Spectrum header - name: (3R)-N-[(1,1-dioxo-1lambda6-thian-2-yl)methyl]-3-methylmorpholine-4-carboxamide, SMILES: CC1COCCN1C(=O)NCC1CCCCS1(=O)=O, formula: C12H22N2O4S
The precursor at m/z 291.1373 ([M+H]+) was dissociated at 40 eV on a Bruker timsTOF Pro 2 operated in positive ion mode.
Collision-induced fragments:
# abundant
102.092, 70.029, 128.072
# less abundant
72.045, 81.071, 100.077
# low abundance
84.081, 190.054
